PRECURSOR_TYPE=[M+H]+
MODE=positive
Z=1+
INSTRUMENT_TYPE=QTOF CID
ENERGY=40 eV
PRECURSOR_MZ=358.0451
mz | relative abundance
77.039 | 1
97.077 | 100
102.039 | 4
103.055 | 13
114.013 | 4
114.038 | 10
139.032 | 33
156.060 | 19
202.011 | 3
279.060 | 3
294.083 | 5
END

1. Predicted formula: C14H16ClN3O2S2
2. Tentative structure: c1ccc(C(C)S(=O)(=O)c2nnc(N3CCCC3)s2)cc1Cl
